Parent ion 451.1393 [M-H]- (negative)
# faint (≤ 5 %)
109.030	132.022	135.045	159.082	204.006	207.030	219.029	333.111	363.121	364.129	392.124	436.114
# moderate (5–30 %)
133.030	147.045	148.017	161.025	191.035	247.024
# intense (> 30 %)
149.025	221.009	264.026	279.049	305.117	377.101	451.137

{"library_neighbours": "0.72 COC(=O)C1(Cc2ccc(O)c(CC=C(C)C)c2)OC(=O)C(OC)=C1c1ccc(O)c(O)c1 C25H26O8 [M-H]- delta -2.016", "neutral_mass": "452.1471", "formula": "C25H24O8", "fragments": "377.101 C22H17O6-; 305.117 C20H17O3-; 279.049 C13H11O7-; 264.026 C12H8O7-; 247.024 C12H7O6-; 191.035 C10H7O4-; 149.025 C8H5O3-; 147.045 C9H7O2-", "class": "Organoheterocyclic compounds > Benzopyrans > 1-benzopyrans", "smiles": "COC(=O)C1(Cc2ccc3c(c2)C=CC(C)(C)O3)OC(=O)C(OC)=C1c1ccc(O)c(O)c1", "instrument": "Orbitrap ID-X", "collision_energy": "stepped or merged NCE 20/30/60"}
